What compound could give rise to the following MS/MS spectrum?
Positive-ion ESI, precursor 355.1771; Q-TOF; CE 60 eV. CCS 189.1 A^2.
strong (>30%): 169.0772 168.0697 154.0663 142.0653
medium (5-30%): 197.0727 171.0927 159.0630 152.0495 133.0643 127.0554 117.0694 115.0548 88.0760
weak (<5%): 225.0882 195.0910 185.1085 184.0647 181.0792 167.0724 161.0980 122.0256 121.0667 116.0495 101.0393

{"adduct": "[M+H]+", "formula": "C19H22N4O3", "smiles": "CN(CC(=O)N1CCOCC1)C(=O)c1ccnc(-c2ccccc2)c1N"}
